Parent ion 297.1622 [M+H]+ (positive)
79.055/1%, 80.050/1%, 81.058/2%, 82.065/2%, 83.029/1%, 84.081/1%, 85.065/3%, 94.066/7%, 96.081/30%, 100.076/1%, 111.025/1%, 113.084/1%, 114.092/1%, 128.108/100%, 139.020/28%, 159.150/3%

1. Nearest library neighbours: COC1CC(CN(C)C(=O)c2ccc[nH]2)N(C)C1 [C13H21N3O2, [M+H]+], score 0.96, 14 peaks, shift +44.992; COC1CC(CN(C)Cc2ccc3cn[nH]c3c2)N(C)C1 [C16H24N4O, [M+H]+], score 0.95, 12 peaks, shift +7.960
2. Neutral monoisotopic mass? 296.1536
3. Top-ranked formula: C15H21FN2O3
4. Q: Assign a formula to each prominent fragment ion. 139.020 C7H4FO2+, 128.108 C7H14NO+, 96.081 C6H10N+
5. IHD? 6
6. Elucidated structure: COC1CC(CN(C)C(=O)c2ccc(F)cc2O)N(C)C1
7. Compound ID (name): 4-fluoro-2-hydroxy-N-{[(2S,4S)-4-methoxy-1-methylpyrrolidin-2-yl]methyl}-N-methylbenzamide
8. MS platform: Bruker timsTOF Pro 2
9. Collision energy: 40 eV
